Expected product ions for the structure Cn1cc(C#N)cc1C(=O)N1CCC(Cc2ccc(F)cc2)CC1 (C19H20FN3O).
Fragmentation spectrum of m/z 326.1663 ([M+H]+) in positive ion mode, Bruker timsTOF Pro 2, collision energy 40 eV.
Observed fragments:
<peaks>
mz:78.034 height:6 label:C5H4N+,
mz:105.045 height:14 label:C6H5N2+,
mz:109.045 height:82 label:C7H6F+,
mz:123.061 height:2 label:C8H8F+,
mz:133.040 height:100 label:C7H5N2O+,
mz:135.061 height:11 label:C9H8F+,
mz:149.077 height:5 label:C10H10F+
</peaks>
Collision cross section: 187.4
